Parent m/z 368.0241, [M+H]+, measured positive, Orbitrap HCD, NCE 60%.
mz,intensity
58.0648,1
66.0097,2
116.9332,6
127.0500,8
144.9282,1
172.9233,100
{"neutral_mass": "367.0168", "precursor_ion": "C14H15BrN3O4+", "formula": "C14H14BrN3O4", "rdbe": "9", "groups": "amide; methoxy; pyrrolidine; furan; aryl bromide", "smiles": "COc1nccnc1OC1CCN(C(=O)c2ccc(Br)o2)C1"}
